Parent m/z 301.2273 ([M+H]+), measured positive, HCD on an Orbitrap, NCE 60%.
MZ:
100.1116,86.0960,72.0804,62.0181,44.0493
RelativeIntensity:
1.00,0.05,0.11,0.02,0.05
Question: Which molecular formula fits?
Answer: C19H28N2O
Question: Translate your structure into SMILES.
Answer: CCN(CC)C(C)C(=O)Nc1c2c(cc3c1CCC3)CCC2
Question: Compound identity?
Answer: 2-(diethylamino)-N-(1,2,3,5,6,7-hexahydro-s-indacen-4-yl)propanamide
